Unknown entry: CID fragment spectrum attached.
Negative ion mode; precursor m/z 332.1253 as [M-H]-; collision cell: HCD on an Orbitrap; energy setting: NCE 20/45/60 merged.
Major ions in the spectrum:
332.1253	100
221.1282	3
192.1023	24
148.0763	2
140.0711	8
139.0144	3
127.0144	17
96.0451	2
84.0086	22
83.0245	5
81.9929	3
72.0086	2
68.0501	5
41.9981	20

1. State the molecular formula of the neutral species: C16H19N3O5
2. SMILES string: O=C(NC1C2CN(C(=O)c3coc(=O)[nH]3)CC21)C1CC2CCC1O2
